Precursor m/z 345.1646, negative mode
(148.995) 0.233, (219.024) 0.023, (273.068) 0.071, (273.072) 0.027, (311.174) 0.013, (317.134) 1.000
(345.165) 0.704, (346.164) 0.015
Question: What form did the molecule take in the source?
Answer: [M-H]-
Question: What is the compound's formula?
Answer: C19H26N2O2S
Question: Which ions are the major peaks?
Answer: 317.134 C17H21N2O2S-; 148.995 C7H3NOS-
Question: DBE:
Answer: 8
Question: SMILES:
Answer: C1(=O)CCSc2ccc(C(=O)N3CCCC(CCC)CC3)cc2N1
Question: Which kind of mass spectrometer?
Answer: Bruker timsTOF Pro 2
Question: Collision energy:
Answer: stepped 20/40/60 eV
Question: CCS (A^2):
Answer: 193.6
